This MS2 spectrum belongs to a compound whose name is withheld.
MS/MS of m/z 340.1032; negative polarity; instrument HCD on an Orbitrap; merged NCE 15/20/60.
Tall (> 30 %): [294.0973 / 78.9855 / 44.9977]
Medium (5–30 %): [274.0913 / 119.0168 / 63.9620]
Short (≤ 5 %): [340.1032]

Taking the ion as [M+HCOO]-, the neutral mass is 340.1032 - 44.9982 = 295.1050 Da.
Mass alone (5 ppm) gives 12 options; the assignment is C12H19F2NO3S, error -1.3 ppm, RDBE 3.
So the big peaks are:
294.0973 C12H18F2NO3S-, loss of formic acid from the adduct (CH2O2)
274.0913 C12H17FNO3S-, loss of CH3FO2
119.0168 C4H7O2S-, loss of C9H13F2NO3
78.9855 CH3O2S-, loss of C12H17F2NO3
63.9620 O2S-, loss of C13H20F2NO3
Q: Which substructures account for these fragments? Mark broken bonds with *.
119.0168 *C1(S(C)(=O)=O)CC1
78.9855 *S(C)(=O)=O
Identified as CS(=O)(=O)C1(CNC(=O)C2CCCC(F)(F)C2)CC1 (molecular formula C12H19F2NO3S).
Record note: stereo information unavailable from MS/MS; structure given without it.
